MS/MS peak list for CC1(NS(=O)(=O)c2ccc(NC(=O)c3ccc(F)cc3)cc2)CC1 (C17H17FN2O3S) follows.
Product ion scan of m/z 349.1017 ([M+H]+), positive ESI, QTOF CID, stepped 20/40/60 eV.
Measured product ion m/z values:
75.0240 3
93.0348 3
95.0301 29
123.0252 100
185.0645 7
214.0671 46
216.0826 12
230.0621 2
278.0287 70
349.1022 27
